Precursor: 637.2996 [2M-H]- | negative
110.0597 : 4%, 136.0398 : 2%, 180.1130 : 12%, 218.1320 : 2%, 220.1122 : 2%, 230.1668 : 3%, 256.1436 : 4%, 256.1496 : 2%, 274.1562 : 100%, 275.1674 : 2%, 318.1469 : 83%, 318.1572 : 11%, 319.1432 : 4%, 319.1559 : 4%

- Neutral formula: C16H21N3O4
- What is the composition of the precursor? C32H41N6O8-
- Key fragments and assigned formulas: 318.1469 C16H20N3O4-, 274.1562 C15H20N3O2-, 180.1130 C9H14N3O-
- Connectivity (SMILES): CCCn1nc(C)c(C(=O)NCc2cc(C(=O)O)c(C)o2)c1C
- MS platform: Bruker timsTOF Pro 2
- Which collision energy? 40 eV
- Collision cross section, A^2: 255.4
